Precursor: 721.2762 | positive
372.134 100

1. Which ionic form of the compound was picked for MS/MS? [2M+Na]+
2. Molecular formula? C20H19N3O3
3. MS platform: Bruker timsTOF Pro 2
4. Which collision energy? 40 eV
5. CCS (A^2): 266.3
